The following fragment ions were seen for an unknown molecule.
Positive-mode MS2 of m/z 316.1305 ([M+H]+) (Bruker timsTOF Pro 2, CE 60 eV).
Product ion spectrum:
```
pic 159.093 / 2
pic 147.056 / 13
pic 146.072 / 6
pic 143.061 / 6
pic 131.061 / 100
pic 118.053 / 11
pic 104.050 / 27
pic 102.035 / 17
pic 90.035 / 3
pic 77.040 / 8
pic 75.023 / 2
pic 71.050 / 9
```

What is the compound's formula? C16H17N3O4
Suggested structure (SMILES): O=C1OCCCN1c1ccc(-c2noc(C3CCCO3)n2)cc1
Which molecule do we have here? 3-(4-{5-[(2S)-oxolan-2-yl]-1,2,4-oxadiazol-3-yl}phenyl)-1,3-oxazinan-2-one
